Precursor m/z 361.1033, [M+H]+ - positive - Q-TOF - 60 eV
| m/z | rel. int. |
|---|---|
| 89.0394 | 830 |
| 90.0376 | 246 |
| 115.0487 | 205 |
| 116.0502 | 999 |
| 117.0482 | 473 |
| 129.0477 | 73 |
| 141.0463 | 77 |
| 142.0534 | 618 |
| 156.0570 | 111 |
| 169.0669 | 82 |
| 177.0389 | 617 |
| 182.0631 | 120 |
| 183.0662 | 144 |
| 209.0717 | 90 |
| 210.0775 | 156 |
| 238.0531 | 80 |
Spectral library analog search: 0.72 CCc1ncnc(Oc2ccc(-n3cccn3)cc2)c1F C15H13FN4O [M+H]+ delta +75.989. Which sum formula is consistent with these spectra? C16H11F3N6O. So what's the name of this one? 1-(4-{[5-methyl-2-(trifluoromethyl)-[1,2,4]triazolo[1,5-a]pyrimidin-7-yl]oxy}phenyl)-1H-pyrazole. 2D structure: FC(F)(F)c1nc2nc(C)cc(Oc3ccc(-n4cccn4)cc3)n2n1.
